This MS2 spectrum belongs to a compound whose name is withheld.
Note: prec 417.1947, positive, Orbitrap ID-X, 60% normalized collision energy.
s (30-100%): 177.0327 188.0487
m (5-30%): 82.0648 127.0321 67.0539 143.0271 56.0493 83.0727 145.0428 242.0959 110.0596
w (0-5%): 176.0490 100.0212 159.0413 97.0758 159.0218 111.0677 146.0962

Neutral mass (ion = [M+H]+): 417.1947 - 1.0073 = 416.1874 Da.
Candidates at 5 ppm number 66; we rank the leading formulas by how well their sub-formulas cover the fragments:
C21H28N4O3S -1.9 ppm, 96%
C12H30FN8O3PS -2.2 ppm, 96%
C19H22F2N8O -2.5 ppm, 85%
C21H25F5N2O -3.1 ppm, 84%
Parsimony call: C21H28N4O3S (-1.9 ppm, RDBE 10) beats C12H30FN8O3PS, which covers the fragments equally but needs more heteroatom kinds.
How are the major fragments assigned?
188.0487 C6H10N3O2S+, loss of C15H19NO
143.0271 C5H7N2OS+, loss of C16H22N2O2
82.0648 C5H8N+, loss of C16H21N3O3S
67.0539 C5H7+, loss of C16H22N4O3S
56.0493 C3H6N+, loss of C18H23N3O3S
It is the C21H28N4O3S compound drawn as CCn1cnc(S(=O)(=O)N2CCC(C(=O)Nc3cccc4c3CCCC4)CC2)c1.
